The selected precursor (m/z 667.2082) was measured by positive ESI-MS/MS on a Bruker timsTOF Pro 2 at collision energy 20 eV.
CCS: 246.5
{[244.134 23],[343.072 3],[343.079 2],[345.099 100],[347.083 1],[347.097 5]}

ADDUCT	[2M+Na]+
FORMULA	C14H18N4O3S
